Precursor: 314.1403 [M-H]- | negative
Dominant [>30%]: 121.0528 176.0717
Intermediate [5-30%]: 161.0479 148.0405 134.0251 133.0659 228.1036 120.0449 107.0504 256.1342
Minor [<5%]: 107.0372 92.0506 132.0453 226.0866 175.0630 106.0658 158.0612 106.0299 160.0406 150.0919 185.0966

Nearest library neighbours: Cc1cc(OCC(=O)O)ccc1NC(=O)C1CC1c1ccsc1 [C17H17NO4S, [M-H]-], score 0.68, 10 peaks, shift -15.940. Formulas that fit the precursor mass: C10H23ClFN5O3 (+0.7 ppm), C12H27Cl2N3O2 (-1.4 ppm), C18H21NO4 (+1.6 ppm), C16H23F2NOS (+2.3 ppm); 35 CHNOPSFCl formulas within 10 ppm. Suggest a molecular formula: C18H21NO4. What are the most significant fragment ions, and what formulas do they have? 176.0717 C10H10NO2-; 161.0479 C9H7NO2-; 148.0405 C8H6NO2-. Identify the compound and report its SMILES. Cc1cc(OCC(=O)O)ccc1NC(=O)C1CC2C=CC1CC2. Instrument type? Bruker timsTOF Pro 2. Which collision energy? 60 eV. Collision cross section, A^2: 184.8.
